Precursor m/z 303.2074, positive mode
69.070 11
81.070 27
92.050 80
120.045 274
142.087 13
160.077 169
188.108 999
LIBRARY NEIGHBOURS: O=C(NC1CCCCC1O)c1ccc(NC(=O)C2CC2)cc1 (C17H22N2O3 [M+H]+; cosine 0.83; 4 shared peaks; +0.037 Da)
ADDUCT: [M+H]+
CANDIDATE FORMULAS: C11H26N8S (0.0 ppm), C15H27FN2O3 (-1.5 ppm), C18H26N2O2 (+2.3 ppm), C16H31O3P (-3.2 ppm); 11 CHNOPSFCl formulas within 10 ppm
FORMULA: C18H26N2O2
FRAGMENTS: 188.108 C12H14NO+; 160.077 C10H10NO+; 120.045 C7H6NO+; 92.050 C6H6N+
SMILES: O=C(c1ccc(NCC2CCC2)cc1)N1CCC(CO)CC1
INSTRUMENT: Bruker timsTOF Pro 2
COLLISION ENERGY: 40 eV
CCS: 183.2
